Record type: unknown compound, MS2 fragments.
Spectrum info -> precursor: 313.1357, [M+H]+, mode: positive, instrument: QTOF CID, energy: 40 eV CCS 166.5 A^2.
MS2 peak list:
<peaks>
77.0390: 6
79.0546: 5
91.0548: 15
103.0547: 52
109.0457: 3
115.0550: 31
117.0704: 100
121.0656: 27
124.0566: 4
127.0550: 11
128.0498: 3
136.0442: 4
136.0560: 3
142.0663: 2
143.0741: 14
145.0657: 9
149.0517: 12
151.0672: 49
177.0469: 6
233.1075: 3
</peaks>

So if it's [M+H]+, the molecule itself is 313.1357 - 1.0073 = 312.1284 Da.
Of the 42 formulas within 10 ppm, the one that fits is C18H17FN2O2 (+3.3 ppm, RDBE 11).
Explaining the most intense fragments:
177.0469 C9H6FN2O+, loss of C9H12O
151.0672 C8H8FN2+, loss of C10H10O2
149.0517 C8H6FN2+, loss of C10H12O2
117.0704 C9H9+, loss of C9H9FN2O2
103.0547 C8H7+, loss of C10H11FN2O2
Substructures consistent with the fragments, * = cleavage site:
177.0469 *c1nc(-c2ccc(C)cc2F)no1
117.0704 *CC(*)Cc1ccccc1
103.0547 *C(*)Cc1ccccc1
Final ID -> C(c1ccccc1)C(O)Cc1nc(-c2ccc(C)cc2F)no1 | C18H17FN2O2
